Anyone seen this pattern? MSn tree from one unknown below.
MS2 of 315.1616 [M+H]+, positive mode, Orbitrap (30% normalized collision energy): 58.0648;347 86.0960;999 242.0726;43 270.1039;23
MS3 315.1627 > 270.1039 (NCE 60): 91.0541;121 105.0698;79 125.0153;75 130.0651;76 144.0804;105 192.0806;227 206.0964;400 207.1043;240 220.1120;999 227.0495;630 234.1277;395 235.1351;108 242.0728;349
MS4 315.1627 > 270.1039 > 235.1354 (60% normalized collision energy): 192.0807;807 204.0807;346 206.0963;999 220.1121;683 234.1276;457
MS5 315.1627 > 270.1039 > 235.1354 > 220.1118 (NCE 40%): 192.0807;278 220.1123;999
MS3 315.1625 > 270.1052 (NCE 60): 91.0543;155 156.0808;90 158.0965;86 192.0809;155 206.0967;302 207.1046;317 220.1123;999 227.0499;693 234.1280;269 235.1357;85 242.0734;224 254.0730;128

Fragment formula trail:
C19H24ClN2+ -(C2H7N)-> C17H17ClN+ -(Cl)-> C17H17N+ -(CH3)-> C16H14N+
Q: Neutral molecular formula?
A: C19H23ClN2
Q: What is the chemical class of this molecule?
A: Benzazepines / Dibenzazepines
Q: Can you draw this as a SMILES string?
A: CN(C)CCCN1c2ccccc2CCc2ccc(Cl)cc21
Q: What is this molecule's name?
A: clomipramine
